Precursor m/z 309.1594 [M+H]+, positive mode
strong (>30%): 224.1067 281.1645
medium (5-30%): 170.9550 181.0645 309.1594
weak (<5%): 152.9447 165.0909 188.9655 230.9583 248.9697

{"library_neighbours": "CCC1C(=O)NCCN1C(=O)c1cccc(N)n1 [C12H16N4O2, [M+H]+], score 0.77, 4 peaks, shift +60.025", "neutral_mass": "308.1525", "formula": "C19H20N2O2", "groups": "amide; lactam; benzene ring; piperazine", "smiles": "CCC1C(=O)NCCN1C(=O)c1ccc(-c2ccccc2)cc1", "instrument": "Orbitrap ID-X", "collision_energy": "20% (normalized)"}
